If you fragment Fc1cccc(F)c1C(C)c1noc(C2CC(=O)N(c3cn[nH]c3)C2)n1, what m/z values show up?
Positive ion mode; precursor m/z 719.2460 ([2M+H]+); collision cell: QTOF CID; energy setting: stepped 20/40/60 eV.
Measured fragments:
150.0667: 10 (C7H8N3O+), 220.0832: 2 (C9H10N5O2+), 360.1269: 100 (C17H16F2N5O2+)
Ion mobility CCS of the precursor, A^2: 251.7
